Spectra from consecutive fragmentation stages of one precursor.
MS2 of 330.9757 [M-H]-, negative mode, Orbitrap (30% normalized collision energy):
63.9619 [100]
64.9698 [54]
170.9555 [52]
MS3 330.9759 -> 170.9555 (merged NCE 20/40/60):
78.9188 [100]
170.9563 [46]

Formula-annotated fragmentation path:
C11H12BrN2O3S- -(C6H8O3S)-> C5H4BrN2-
FORMULA: C11H13BrN2O3S
SMILES: O=C(CC1CCS(=O)(=O)C1)Nc1ccc(Br)cn1
NAME: N-(5-bromopyridin-2-yl)-2-(1,1-dioxo-1lambda6-thiolan-3-yl)acetamide
